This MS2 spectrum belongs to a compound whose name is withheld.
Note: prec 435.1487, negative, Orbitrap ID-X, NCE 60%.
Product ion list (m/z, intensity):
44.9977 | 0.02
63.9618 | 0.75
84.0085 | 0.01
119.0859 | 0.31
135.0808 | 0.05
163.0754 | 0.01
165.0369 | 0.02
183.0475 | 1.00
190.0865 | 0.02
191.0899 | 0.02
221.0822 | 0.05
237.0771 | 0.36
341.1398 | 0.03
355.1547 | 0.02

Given [M-H]-, one obtains M = 435.1487 + 1.0073 = 436.1560 Da.
Considering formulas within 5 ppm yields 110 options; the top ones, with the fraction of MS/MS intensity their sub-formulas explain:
C17H25N8O2PS +0.2 ppm, 100%
C16H21FN10O2S +1.4 ppm, 100%
C20H30F2O4S2 +1.4 ppm, 99%
C19H29FO8S -1.7 ppm, 99%
C23H24N4O3S -2.1 ppm, 100%
Tie-break: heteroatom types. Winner C23H24N4O3S (-2.1 ppm, RDBE 14); runner-up C17H25N8O2PS needs more element kinds.
Reading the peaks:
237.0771 C13H9N4O-, loss of C10H14O2S
221.0822 C13H9N4-, loss of C10H14O3S
183.0475 C9H11O2S-, loss of C14H12N4O
119.0859 C9H11-, loss of C14H12N4O3S
63.9618 O2S-, loss of C23H23N4O
What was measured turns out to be COc1ccc2nc(-c3ccc(C)c(NS(=O)(=O)c4cc(C)c(C)cc4C)c3)cn2n1, i.e. C23H24N4O3S.
